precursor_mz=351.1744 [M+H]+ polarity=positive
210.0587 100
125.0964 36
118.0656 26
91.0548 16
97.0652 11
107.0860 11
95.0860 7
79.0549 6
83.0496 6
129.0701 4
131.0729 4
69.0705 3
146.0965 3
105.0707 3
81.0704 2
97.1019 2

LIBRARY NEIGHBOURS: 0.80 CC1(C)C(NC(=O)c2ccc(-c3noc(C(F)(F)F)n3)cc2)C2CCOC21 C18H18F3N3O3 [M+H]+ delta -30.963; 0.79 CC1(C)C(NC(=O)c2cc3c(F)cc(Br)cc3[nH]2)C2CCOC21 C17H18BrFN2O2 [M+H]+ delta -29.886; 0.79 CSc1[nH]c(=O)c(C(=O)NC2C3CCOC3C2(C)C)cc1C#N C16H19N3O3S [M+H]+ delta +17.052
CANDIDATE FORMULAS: C18H26N2O3S (+2.0 ppm), C15H24F2N2O5 (+5.1 ppm), C18H26F4S (-5.7 ppm), C14H28ClN4O2P (+9.4 ppm); 53 CHNOPSFCl formulas within 10 ppm
FORMULA: C18H26N2O3S
FRAGMENTS: 210.0587 C10H12NO2S+; 125.0964 C8H13O+; 118.0656 C8H8N+; 107.0860 C8H11+; 97.0652 C6H9O+; 95.0860 C7H11+; 91.0548 C7H7+; 79.0549 C6H7+
RDBE: 7
SMILES: CC1(C)C(NCc2cccc(N3CCCS3(=O)=O)c2)C2CCOC21
INSTRUMENT: Bruker timsTOF Pro 2
COLLISION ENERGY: 40 eV
CCS: 181.9
